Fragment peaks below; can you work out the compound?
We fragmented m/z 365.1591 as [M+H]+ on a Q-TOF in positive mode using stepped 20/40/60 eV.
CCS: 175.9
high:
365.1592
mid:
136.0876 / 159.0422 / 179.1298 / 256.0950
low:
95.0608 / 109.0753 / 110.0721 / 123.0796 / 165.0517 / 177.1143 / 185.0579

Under [M+H]+, neutral M equals 365.1591 - 1.0073 = 364.1518 Da.
82 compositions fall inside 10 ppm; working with C18H19F3N4O (+2.0 ppm; RDBE 10).
Interpretation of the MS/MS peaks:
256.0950 C13H13F3NO+, loss of C5H7N3
159.0422 C8H6F3+, loss of C10H14N4O
109.0753 C6H9N2+, loss of C12H11F3N2O
95.0608 C5H7N2+, loss of C13H13F3N2O
Structural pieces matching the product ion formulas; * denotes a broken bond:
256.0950 *CCN(CC*)C(=O)Cc1cccc(C(F)(F)F)c1
159.0422 *Cc1cccc(C(F)(F)F)c1
95.0608 *c1ccnc(C)n1
Name: 1-[4-(2-methylpyrimidin-4-yl)piperazin-1-yl]-2-[3-(trifluoromethyl)phenyl]ethan-1-one; Formula: C18H19F3N4O; SMILES: Cc1nccc(N2CCN(C(=O)Cc3cccc(C(F)(F)F)c3)CC2)n1
